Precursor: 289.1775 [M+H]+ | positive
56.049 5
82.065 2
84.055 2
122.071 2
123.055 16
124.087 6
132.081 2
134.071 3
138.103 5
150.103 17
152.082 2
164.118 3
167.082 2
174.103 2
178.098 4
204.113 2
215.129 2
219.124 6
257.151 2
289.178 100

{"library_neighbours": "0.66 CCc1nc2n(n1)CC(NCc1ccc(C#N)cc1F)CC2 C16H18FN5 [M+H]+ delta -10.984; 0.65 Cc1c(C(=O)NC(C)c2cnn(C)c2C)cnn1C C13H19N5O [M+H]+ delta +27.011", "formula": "C14H20N6O", "groups": "methoxy; piperidine; pyrimidine", "smiles": "C1(c2nncn2C)CCN(c2cc(C)nc(OC)n2)CC1", "instrument": "Orbitrap ID-X", "collision_energy": "merged NCE 20/45/60"}
